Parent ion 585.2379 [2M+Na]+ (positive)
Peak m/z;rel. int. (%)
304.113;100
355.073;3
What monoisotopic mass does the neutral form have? 281.1239. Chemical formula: C12H18F3NO3. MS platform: Bruker timsTOF Pro 2. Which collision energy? 20/40/60 eV combined. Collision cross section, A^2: 220.2.
